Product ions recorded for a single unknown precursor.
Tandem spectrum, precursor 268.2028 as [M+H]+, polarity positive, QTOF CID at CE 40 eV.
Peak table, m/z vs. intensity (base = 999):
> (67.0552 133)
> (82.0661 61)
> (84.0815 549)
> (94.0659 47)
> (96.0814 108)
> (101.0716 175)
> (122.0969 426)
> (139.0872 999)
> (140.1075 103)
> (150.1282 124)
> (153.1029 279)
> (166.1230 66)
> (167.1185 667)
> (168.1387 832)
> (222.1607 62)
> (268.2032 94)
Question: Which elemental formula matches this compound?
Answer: C14H25N3O2
Question: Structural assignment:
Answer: C1CNC(=O)N(C2CCN(CC3(O)CCC3)CC2)C1
